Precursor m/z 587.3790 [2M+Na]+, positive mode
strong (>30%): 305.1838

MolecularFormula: C15H26N2O3. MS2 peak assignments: 305.1838 C15H26N2NaO3+. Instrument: Bruker timsTOF Pro 2. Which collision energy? 20 eV. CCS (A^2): 236.8.
